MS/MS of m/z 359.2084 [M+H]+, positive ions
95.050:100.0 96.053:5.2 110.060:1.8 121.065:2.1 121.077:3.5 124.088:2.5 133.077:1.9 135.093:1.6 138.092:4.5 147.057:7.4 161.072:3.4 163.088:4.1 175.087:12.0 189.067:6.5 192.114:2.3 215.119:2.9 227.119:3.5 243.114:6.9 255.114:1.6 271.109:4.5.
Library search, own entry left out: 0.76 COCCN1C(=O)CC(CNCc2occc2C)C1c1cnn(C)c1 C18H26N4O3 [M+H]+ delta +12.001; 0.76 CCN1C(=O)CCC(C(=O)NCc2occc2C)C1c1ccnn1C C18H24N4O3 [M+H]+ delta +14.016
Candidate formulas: C13H32Cl2N6O (-1.0 ppm), C19H26N4O3 (+1.8 ppm), C15H30F3N2O2P (+4.0 ppm), C14H26F4N4O2 (+5.4 ppm), C14H32F2N4S2 (-7.0 ppm); 45 CHNOPSFCl formulas within 10 ppm
Candidate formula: C19H26N4O3
Main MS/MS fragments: 175.087 C10H11N2O+; 147.057 C8H7N2O+; 95.050 C6H7O+
Annotated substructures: amide, lactam, furan, pyrazole
Deduced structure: Cc1ccoc1CN(CC)C(=O)C1CCC(=O)N(C)C1c1ccnn1C
Instrument: Bruker timsTOF Pro 2
Energy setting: 40 eV
Collision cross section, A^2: 184.0
